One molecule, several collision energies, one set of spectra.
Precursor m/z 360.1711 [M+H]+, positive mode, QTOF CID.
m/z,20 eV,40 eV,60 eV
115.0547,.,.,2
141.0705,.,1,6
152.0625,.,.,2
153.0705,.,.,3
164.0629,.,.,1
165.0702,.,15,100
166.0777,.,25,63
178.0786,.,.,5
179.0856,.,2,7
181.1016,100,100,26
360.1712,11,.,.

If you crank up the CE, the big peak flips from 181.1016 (C14H13+) to 165.0702 (C13H9+).
{"fragments": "181.1016 C14H13+; 166.0777 C13H10+; 165.0702 C13H9+", "formula": "C22H21N3O2", "smiles": "Cc1cccc(-c2cccc(CNC(=O)c3cc(=O)[nH]c(C4CC4)n3)c2)c1"}
